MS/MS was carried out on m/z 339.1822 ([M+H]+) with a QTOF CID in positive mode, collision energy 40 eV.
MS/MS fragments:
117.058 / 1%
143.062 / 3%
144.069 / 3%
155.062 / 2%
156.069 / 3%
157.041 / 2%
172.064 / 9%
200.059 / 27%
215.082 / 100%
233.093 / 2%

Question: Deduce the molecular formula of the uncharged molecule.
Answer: C19H22N4O2
Question: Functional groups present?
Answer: amide, methoxy, nitrile, benzene ring, pyrazole
Question: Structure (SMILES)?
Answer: COc1ccc(C)cc1-n1ccc(C(=O)N(CCC#N)CC2CC2)n1
